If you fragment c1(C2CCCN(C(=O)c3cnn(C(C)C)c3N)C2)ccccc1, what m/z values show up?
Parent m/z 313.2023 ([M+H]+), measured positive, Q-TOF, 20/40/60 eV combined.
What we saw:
91.055,207(C7H7+) 95.025,27(C4H3N2O+) 110.035,804(C4H4N3O+)
112.051,26(C4H6N3O+) 115.055,23(C9H7+) 117.070,72(C9H9+)
134.072,85(C7H8N3+) 145.101,63(C11H13+) 152.082,132(C7H10N3O+)
160.112,58(C11H14N+) 162.128,583(C11H16N+) 188.108,32(C12H14NO+)
271.156,293(C15H19N4O+) 313.203,1000(C18H25N4O+)
